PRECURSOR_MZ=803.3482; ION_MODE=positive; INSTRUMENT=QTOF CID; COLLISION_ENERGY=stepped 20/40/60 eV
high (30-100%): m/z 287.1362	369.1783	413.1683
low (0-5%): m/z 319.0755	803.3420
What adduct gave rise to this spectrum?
[2M+Na]+
Neutral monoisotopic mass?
390.1791
Molecular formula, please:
C20H26N2O6
Hydrogen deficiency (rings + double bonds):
9
Which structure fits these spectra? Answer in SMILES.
COc1ccc(C(=O)N2CCC(NC(=O)C3(C(=O)O)CCC3)CC2)c(OC)c1
Name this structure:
1-{[1-(2,4-dimethoxybenzoyl)piperidin-4-yl]carbamoyl}cyclobutane-1-carboxylic acid
